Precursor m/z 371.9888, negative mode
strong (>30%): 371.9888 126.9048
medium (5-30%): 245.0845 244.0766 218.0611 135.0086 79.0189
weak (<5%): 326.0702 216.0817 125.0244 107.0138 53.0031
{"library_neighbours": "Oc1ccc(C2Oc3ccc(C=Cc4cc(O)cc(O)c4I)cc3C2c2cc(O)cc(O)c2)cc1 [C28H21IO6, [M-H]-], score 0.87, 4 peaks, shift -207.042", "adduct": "[M-H]-", "neutral_mass": "372.9964", "formula": "C17H12INO", "fragments": "245.0845 C17H11NO-, 244.0766 C17H10NO-, 126.9048 I-", "diagnostic_ions": "126.9048 = iodide", "smiles": "c1(C(=O)c2ccc(I)cc2)c[nH]cc1-c1ccccc1", "instrument": "Orbitrap ID-X, MSn scans merged into one pseudo-MS2", "collision_energy": "NCE 20/40/60 merged"}
